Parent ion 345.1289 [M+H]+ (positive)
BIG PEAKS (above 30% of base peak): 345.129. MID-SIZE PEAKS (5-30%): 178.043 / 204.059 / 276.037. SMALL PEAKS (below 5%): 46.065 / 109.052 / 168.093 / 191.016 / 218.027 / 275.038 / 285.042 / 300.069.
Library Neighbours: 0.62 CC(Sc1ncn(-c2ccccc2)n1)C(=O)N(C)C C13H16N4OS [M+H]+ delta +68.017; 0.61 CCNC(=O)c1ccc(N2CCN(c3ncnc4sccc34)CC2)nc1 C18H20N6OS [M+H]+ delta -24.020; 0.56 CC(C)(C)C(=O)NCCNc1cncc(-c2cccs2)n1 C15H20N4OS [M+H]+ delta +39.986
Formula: C16H17FN6S
Smiles: Cc1nc(C)c(F)c(N2CCN(c3ncnc4sccc34)CC2)n1
Instrument: Orbitrap ID-X
Collision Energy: NCE 20%
